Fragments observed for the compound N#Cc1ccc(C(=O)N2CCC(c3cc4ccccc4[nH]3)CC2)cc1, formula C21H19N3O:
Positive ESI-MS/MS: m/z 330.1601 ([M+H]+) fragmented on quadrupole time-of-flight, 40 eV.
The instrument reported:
MINOR (up to 5%): 97.1016, 159.0562 [C9H7N2O+], 213.1011. MODERATE (5 to 30%): 102.0346 [C7H4N+], 189.0325. MAJOR (over 30%): 130.0292 [C8H4NO+].
Collision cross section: 182.2
